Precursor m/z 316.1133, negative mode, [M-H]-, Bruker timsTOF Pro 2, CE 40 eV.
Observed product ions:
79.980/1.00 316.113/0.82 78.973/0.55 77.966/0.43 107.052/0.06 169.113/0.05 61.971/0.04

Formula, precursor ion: C16H18N3O2S-. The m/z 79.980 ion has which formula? H2NO2S-. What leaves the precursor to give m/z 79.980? C16H16N2. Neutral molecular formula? C16H19N3O2S. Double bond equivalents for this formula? 9. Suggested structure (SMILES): NS(=O)(=O)c1cccnc1N1CCC(Cc2ccccc2)C1.
